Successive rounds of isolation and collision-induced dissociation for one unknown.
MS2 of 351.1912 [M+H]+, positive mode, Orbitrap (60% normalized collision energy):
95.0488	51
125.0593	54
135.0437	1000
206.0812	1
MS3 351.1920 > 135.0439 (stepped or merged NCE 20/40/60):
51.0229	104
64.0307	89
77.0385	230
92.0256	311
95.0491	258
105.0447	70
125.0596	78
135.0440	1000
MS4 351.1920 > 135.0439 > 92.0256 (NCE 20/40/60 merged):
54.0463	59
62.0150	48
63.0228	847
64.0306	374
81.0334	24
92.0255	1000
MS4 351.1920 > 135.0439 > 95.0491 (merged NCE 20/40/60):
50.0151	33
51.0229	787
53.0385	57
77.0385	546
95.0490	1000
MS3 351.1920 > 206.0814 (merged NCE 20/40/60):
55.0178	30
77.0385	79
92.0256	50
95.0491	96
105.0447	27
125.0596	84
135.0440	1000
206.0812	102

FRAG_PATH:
C18H27N2O5+ -(C10H20N2O3)-> C8H7O2+ -(C2H3O)-> C6H4O+
C18H27N2O5+ -(C10H20N2O3)-> C8H7O2+ -(C2O)-> C6H7O+
C18H27N2O5+ -(C7H15NO2)-> C11H12NO3+
Question: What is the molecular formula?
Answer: C18H26N2O5
Question: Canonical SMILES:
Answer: COC(=O)C(CC(C)C)NC(=O)CCNC(=O)c1ccc(OC)cc1
